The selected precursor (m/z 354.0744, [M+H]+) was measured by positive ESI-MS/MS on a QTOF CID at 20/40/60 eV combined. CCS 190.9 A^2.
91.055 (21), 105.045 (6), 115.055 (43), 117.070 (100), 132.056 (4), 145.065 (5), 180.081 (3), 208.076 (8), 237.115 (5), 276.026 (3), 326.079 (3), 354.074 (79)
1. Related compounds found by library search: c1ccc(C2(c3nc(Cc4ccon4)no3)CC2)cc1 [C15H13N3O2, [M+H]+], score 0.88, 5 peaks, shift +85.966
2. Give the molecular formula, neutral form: C18H15N3OS2
3. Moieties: amide; benzene ring
4. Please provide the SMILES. O=C(Nc1ccc(Sc2nncs2)cc1)C1(c2ccccc2)CC1
